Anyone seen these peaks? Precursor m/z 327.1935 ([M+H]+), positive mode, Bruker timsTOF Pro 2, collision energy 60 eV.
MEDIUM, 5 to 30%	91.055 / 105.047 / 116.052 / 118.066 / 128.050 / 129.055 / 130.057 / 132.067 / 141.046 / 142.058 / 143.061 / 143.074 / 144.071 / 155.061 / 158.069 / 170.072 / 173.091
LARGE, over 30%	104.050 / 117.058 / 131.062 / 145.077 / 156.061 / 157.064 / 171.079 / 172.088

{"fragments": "172.088 C10H10N3+, 131.062 C8H7N2+, 104.050 C7H6N+", "formula": "C17H22N6O", "rdbe": "10", "groups": "tertiary amine; urea; pyridine; piperidine; pyrazole", "smiles": "CN1C(=O)NC2CN(Cc3cn(C)nc3-c3ccncc3)CCC21"}
